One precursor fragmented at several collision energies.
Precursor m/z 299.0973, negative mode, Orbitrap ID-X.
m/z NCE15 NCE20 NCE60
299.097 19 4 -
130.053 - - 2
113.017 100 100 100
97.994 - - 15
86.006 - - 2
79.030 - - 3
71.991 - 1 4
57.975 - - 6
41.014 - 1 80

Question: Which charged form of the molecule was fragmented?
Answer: [M-H]-
Question: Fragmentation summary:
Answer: 113.017 C4H5N2S-; 97.994 C3H2N2S-; 41.014 CHN2-
Question: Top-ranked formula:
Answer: C15H16N4OS
Question: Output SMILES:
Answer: CCn1cc(NC(=O)Nc2nc(C)cs2)c2ccccc21
